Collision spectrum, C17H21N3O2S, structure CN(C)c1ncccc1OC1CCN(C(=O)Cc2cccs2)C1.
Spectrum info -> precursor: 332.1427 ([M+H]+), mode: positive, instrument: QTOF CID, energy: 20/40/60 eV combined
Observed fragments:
mz,intensity
70.0653,94
95.0368,48
96.0446,150
97.0109,110
123.0557,47
124.0636,397
137.0713,56
139.0871,785
149.0714,33
194.0639,51
208.1442,24
332.1429,999
Ion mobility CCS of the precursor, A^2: 167.4
